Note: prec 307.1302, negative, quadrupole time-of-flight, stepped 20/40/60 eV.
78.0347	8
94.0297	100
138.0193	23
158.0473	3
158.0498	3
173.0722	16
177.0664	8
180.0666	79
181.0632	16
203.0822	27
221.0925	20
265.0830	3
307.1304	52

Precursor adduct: [M-H]-. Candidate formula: C15H20N2O5. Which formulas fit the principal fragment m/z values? 221.0925 C11H13N2O3-; 203.0822 C11H11N2O2-; 181.0632 C8H9N2O3-; 177.0664 C9H9N2O2-; 173.0722 C10H9N2O-; 138.0193 C6H4NO3-; 94.0297 C5H4NO-; 78.0347 C5H4N-. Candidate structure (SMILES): CC(C)Oc1cccnc1C(=O)N1CCOC(CC(=O)O)C1.
